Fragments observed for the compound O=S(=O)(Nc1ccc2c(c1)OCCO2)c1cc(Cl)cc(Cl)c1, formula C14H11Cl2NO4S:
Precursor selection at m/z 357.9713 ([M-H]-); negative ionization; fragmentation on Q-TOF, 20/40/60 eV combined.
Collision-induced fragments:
144.9624	17
184.9564	6
195.9729	3
208.9239	14
210.9719	4
237.9835	16
238.9677	10
265.9778	4
301.9461	16
327.9608	5
329.9418	50
357.9718	100
